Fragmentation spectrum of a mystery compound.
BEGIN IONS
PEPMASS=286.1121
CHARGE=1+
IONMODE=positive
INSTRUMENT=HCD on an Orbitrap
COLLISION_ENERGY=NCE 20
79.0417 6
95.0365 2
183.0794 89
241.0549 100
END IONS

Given [M+H]+, one obtains M = 286.1121 - 1.0073 = 285.1048 Da.
The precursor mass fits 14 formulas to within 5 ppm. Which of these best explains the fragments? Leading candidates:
C14H15N5S 0.0 ppm, 99%
C8H14F3N5O3 -0.2 ppm, 55%
C13H17ClFN3O +1.4 ppm, 55%
Selected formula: C14H15N5S (error 0.0 ppm, RDBE 10).
Explained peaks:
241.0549 C12H9N4S+, loss of dimethylamine or ethylamine (C2H7N)
183.0794 C11H9N3+, loss of C3H7N2S
79.0417 C5H5N+, loss of C9H11N4S
Which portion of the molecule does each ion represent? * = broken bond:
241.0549 *C(=S)NN=C(c1ccccn1)c1ccccn1
183.0794 *N=C(c1ccccn1)c1ccccn1
The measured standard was Dp44mT (C14H15N5S), SMILES CN(C)C(=S)NN=C(c1ccccn1)c1ccccn1.
